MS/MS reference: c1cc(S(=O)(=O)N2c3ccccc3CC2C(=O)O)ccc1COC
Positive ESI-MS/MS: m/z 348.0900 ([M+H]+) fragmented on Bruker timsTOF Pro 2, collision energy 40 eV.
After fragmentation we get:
mz,intensity,formula
118.065,100,C8H8N+
163.063,11,C9H9NO2+
89.039,8,C7H5+
91.055,2,C7H7+
